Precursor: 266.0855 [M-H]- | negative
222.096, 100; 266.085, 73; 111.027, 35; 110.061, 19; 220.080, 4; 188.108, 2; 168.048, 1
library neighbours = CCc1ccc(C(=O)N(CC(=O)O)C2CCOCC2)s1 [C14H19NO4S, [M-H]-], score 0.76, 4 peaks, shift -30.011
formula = C13H17NO3S
fragments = 222.096 C12H16NOS-, 220.080 C12H14NOS-, 111.027 C6H7S-, 110.061 C6H8NO-
groups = carboxylic acid; amide; piperidine; thiophene
smiles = Cc1cc(C(=O)N2CCCCC2C(=O)O)sc1C
instrument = Bruker timsTOF Pro 2
collision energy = 20 eV
ccs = 229.8
